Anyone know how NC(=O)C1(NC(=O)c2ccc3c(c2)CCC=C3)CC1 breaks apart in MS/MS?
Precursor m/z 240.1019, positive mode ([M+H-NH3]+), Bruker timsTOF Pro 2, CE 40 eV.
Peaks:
{"peaks": {"127.0548": [196, "C10H7+"], "128.0626": [517, "C10H8+"], "129.0702": [611, "C10H9+"], "157.0656": [999, "C11H9O+"]}}
